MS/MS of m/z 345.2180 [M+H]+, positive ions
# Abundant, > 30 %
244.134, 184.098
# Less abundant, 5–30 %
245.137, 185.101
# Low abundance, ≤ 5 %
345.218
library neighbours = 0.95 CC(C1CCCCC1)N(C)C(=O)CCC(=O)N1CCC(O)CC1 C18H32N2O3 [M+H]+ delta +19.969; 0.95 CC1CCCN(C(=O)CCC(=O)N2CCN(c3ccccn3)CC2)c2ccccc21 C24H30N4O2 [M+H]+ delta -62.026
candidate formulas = C20H28N2O3 (+2.1 ppm), C16H32F3O2P (+4.4 ppm), C13H25FN8O2 (+6.6 ppm); 27 CHNOPSFCl formulas within 10 ppm
formula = C20H28N2O3
smiles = Cc1cc(C)c2c(c1)CN(C(=O)CCC(=O)N1CCC(O)CC1)CC2
instrument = Bruker timsTOF Pro 2
collision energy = 20 eV
ccs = 193.4
